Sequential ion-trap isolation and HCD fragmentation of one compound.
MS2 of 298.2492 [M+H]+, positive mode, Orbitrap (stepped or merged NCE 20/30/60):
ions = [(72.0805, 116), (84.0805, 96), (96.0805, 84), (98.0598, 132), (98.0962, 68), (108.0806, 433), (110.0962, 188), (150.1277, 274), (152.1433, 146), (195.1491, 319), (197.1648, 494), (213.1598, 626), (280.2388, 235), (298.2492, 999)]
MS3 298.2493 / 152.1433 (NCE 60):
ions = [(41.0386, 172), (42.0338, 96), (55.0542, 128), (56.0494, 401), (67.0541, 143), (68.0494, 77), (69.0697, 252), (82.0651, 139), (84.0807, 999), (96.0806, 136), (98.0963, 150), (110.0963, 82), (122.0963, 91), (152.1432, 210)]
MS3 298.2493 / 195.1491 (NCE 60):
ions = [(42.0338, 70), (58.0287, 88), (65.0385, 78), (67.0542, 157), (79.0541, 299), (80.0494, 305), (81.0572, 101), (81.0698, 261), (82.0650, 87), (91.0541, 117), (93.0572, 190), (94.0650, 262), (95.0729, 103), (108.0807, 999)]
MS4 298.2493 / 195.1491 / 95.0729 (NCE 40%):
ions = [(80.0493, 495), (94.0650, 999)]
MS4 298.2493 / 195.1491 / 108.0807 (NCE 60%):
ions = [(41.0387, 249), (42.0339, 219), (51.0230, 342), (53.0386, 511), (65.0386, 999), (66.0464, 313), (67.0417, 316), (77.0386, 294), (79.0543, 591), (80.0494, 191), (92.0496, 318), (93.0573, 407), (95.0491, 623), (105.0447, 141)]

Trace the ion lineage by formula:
C16H32N3O2+, minus C6H14N2O2 gives C10H18N+
C16H32N3O2+, minus C5H13NO gives C11H19N2O+, minus C5H10NO gives C6H9N+
C16H32N3O2+, minus C5H13NO gives C11H19N2O+, minus C4H9NO gives C7H10N+
{"formula": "C16H31N3O2", "smiles": "CC(C)NC(=O)CN1CCC(O)(CN2CCCCC2)CC1"}
